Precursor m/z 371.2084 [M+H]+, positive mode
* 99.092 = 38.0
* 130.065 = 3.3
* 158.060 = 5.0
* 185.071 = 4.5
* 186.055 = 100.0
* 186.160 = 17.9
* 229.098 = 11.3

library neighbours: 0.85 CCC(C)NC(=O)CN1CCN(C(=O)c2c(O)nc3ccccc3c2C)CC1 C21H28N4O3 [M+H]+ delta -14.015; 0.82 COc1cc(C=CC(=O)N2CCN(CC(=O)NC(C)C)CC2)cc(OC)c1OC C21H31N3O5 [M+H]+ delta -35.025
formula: C20H26N4O3
fragments: 186.160 C9H20N3O+; 186.055 C11H8NO2+; 99.092 C5H11N2+
smiles: Cc1cccc2c(O)c(C(=O)N3CCN(CC(=O)NC(C)C)CC3)cnc12
instrument: Bruker timsTOF Pro 2
collision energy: 40 eV
ccs: 195.2
